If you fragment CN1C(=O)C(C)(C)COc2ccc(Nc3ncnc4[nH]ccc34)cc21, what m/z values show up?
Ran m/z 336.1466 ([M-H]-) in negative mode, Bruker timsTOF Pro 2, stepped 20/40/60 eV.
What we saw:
large (> 30 %): [264.0529 / 265.0616 / 321.1234 / 336.1467]
medium (5–30 %): [116.0246 / 159.0198 / 173.0235 / 250.0740]
small (≤ 5 %): [91.0310 / 132.0424 / 158.0352 / 236.0573]
Collision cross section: 190.3
